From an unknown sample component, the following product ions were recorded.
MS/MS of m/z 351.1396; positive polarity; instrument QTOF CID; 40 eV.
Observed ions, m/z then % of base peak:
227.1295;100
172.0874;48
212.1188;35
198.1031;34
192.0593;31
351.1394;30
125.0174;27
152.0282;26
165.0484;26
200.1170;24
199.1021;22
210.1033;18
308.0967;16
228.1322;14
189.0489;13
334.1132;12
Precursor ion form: [M+H]+. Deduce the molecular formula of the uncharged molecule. C18H18N6S. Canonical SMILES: Cc1nsc(N2CCCC(c3n[nH]c(-c4ccccc4)n3)C2)c1C#N.
